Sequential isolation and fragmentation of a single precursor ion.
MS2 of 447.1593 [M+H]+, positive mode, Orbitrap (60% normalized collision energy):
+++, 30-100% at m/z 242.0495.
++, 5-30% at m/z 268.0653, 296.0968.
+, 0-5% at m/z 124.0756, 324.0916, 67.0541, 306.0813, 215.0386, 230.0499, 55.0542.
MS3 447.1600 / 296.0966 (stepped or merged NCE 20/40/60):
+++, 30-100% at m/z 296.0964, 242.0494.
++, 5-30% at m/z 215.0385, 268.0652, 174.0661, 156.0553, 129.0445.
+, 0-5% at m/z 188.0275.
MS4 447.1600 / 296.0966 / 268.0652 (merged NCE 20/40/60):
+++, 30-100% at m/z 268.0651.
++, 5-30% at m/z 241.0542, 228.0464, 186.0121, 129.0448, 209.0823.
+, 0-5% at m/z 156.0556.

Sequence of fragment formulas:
C23H23N6O2S+, minus C8H9NO2 gives C15H14N5S+, minus C2H4 gives C13H10N5S+
What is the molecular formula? C23H22N6O2S
Structure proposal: COc1cccc(NC(=O)C2CCN(c3nc4ccc(-c5cncnc5)nc4s3)CC2)c1
Compound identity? N-(3-METHOXYPHENYL)-1-[5-(PYRIMIDIN-5-YL)-[1,3]THIAZOLO[5,4-B]PYRIDIN-2-YL]PIPERIDINE-4-CARBOXAMIDE
